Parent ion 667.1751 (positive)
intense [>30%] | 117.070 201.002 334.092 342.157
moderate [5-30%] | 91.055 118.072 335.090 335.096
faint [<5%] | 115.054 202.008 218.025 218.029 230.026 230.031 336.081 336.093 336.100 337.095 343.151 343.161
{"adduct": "[2M+H]+", "formula": "C17H16FNO3S", "groups": "amide; sulfone; benzene ring; aryl fluoride", "smiles": "CS(=O)(=O)c1ccc(F)c(C(=O)NCC2Cc3ccccc32)c1", "instrument": "Bruker timsTOF Pro 2", "collision_energy": "stepped 20/40/60 eV", "ccs": "247.1"}
